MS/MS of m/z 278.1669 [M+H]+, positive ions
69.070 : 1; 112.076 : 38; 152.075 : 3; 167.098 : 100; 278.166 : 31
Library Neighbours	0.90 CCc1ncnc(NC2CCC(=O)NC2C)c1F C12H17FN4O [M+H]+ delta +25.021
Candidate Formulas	C12H21F2N3O2 (-2.0 ppm), C15H20FN3O (+2.1 ppm), C13H25FNO2P (-3.9 ppm); 10 CHNOPSFCl formulas within 10 ppm
Formula	C15H20FN3O
Fragments	167.098 C9H12FN2+, 152.075 C8H9FN2+, 112.076 C6H10NO+
Groups	amide; primary amine; aniline nitrogen; benzene ring; aryl fluoride
Smiles	CN1CCN(C(=O)C2CCC(N)C2)c2ccc(F)cc21
Instrument	Bruker timsTOF Pro 2
Collision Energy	20 eV
Ccs	252.3
